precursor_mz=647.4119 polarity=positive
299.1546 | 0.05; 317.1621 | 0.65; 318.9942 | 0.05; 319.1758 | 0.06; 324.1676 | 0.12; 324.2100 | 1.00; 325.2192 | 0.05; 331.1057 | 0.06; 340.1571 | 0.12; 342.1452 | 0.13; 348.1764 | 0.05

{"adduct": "[2M+H]+", "formula": "C17H26FN3O2", "instrument": "Bruker timsTOF Pro 2", "collision_energy": "20 eV", "ccs": "243.5"}
